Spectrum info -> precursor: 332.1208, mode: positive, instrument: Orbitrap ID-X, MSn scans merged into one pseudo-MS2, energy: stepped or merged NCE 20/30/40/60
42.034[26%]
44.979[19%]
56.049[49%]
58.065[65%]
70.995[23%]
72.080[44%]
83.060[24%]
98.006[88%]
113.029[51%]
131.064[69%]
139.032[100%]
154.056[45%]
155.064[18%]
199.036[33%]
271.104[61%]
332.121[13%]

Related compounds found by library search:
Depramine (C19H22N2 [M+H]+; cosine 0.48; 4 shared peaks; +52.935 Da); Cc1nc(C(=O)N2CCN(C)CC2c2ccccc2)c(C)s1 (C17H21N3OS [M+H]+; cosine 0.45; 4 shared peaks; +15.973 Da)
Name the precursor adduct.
[M+H]+
Formula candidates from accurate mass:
C12H21N5O2S2 (-0.4 ppm), C18H19FNO2P (-0.7 ppm), C10H15F2N9S (-1.2 ppm), C22H18ClN (+2.3 ppm), C12H16ClF2N7 (+3.5 ppm); 31 CHNOPSFCl formulas within 5 ppm
Formula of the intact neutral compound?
C12H21N5O2S2
Proposed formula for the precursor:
C12H22N5O2S2+
Diagnostic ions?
58.065 = dimethyliminium
What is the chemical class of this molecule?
Thiazoles
Contained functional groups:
tertiary amine, nitro, thioether, thiazole
Structure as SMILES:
s1cc(CSCCNC(=C[N+](=O)[O-])NC)nc1CN(C)C
What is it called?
Axid Ar
